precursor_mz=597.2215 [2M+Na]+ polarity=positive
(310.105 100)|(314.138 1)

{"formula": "C16H17NO4", "rdbe": "9", "instrument": "Bruker timsTOF Pro 2", "collision_energy": "20 eV", "ccs": "238.5"}
